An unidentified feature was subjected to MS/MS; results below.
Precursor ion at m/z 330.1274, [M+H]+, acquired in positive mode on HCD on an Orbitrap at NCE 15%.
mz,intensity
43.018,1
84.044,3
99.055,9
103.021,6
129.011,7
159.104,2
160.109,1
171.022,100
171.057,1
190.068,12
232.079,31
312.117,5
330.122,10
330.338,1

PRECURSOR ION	C17H20N3O2S+
NEUTRAL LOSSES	H2O (water) to 312.117
FORMULA	C17H19N3O2S
RDBE	10
SMILES	c1ccc2c(c1)c(SCC(=O)Nc1cc(C)on1)cn2CCC
